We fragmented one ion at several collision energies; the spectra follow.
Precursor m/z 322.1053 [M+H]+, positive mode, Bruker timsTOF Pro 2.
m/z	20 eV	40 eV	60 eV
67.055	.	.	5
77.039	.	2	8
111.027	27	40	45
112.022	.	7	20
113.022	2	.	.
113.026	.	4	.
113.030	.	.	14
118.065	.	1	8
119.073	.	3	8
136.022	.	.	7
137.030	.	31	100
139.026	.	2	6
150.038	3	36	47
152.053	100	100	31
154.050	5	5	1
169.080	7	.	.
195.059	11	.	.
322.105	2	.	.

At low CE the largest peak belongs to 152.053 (C8H10NS+); by high CE, 137.030 (C7H7NS+) is largest.
Question: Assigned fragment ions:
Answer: 195.059 C9H11N2OS+; 152.053 C8H10NS+; 150.038 C8H8NS+; 137.030 C7H7NS+; 113.030 C5H7NS+; 112.022 C5H6NS+; 111.027 C6H7S+
Question: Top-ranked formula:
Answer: C15H19N3OS2
Question: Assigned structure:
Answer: Cc1csc(C(NC(=O)NCc2sccc2C)C2CC2)n1
Question: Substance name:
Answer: 3-[cyclopropyl(4-methyl-1,3-thiazol-2-yl)methyl]-1-[(3-methylthiophen-2-yl)methyl]urea
